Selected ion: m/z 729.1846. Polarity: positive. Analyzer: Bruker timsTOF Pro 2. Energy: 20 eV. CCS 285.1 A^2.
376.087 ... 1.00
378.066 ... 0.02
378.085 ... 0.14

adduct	[2M+Na]+
neutral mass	353.0980
formula	C14H19N5O2S2
fragments	376.087 C14H19N5NaO2S2+
